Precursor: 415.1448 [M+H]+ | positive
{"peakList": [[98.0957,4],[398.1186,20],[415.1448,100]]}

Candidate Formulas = C23H21F3N2S (-0.6 ppm), C17H20F6N2O3 (-0.7 ppm), C18H24F2N4OS2 (+3.8 ppm), C19H24ClFN2O5 (+4.2 ppm), C15H25F6O4P (-4.7 ppm); 91 CHNOPSFCl formulas within 5 ppm
Formula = C17H20F6N2O3
Precursor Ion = C17H21F6N2O3+
Fragments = 398.1186 C17H18F6NO3+
Class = Benzoic acids and derivatives
Groups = amide, secondary amine, benzene ring, piperidine, trifluoromethyl
Smiles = O=C(NCC1CCCCN1)c1cc(OCC(F)(F)F)ccc1OCC(F)(F)F
Name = flecainide
Instrument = Orbitrap ID-X
Collision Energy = NCE 20
